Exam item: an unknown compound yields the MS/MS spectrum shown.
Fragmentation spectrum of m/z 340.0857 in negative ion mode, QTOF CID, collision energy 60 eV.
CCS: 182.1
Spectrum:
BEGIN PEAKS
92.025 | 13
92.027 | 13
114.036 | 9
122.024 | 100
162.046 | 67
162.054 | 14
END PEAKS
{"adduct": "[M-H]-", "precursor_ion": "C16H11FN5O3-", "fragments": "162.046 C8H5FN3-, 122.024 C6H4NO2-", "formula": "C16H12FN5O3", "smiles": "c1cc(C(=O)NCc2nc(-c3ccc(F)cc3)n[nH]2)ccc1[N+](=O)[O-]", "name": "N-{[3-(4-fluorophenyl)-1H-1,2,4-triazol-5-yl]methyl}-4-nitrobenzamide"}
